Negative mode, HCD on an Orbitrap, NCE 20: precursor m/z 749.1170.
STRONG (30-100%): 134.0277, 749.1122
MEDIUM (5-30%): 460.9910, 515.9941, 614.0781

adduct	[M-H]-
formula	C33H31Cl2F3N6O3S2
fragments	134.0277 C4H8NO2S-
smiles	O=C(NN1CCCCC1)c1nn(-c2ccc(Cl)cc2Cl)c(-c2ccc(C#Cc3ccc(C(F)(F)F)cc3)s2)c1CNS(=O)(=O)N1CCCC1
name	CB1-IN-1
